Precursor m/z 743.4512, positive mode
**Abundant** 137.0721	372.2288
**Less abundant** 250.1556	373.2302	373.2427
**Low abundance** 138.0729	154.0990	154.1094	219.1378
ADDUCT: [2M+H]+
FORMULA: C21H29N3O3
FRAGMENTS: 372.2288 C21H30N3O3+, 250.1556 C13H20N3O2+, 154.0990 C7H12N3O+, 137.0721 C7H9N2O+
SMILES: CCOc1ccc(C2(CNC(=O)c3cn(C)nc3CC)CCOCC2)cc1
NAME: N-{[4-(4-ethoxyphenyl)oxan-4-yl]methyl}-3-ethyl-1-methyl-1H-pyrazole-4-carboxamide
INSTRUMENT: Bruker timsTOF Pro 2
COLLISION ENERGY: 20/40/60 eV combined
CCS: 282.3
